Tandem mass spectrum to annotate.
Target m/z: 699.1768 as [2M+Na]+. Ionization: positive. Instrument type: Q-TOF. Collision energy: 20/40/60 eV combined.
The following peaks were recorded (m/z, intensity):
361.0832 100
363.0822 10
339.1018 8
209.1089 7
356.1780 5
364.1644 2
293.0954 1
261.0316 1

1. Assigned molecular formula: C15H18N2O5S
2. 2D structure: O=S(=O)(NC(C(=O)O)C(C)C)c1ccc(OC)c2cccnc12
